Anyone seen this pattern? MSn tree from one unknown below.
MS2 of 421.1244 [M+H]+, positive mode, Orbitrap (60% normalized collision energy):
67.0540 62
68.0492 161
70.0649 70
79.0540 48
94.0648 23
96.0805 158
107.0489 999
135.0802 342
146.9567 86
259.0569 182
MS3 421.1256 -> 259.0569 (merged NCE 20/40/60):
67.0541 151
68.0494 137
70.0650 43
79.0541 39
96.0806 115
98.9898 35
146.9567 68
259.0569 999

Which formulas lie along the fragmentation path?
C20H25N2O4S2+ -(C10H10O2)-> C10H15N2O2S2+
Candidate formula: C20H24N2O4S2
Deduced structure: C1(NS(=O)(=O)c2cccs2)CC2CC1CN2C(=O)Cc1ccc(OCC)cc1
